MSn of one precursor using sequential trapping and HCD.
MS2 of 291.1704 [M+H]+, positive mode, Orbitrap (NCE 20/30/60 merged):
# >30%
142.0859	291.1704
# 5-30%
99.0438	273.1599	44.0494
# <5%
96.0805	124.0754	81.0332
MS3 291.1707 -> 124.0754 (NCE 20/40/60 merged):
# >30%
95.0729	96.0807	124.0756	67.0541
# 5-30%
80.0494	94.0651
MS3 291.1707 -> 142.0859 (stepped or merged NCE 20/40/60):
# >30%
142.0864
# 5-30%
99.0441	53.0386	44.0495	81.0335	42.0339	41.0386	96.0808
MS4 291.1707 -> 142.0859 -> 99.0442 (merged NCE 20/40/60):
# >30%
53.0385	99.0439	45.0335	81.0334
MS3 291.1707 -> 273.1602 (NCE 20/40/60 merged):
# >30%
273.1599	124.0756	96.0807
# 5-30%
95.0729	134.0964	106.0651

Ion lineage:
C16H23N2O3+ -(C9H13NO2)-> C7H10NO+
C16H23N2O3+ -(C9H11NO)-> C7H12NO2+ -(C2H5N)-> C5H7O2+
C16H23N2O3+ -(H2O)-> C16H21N2O2+
Neutral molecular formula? C16H22N2O3
Inferred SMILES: Cc1ccc(NC(=O)CN2CCC(C(=O)O)CC2)c(C)c1
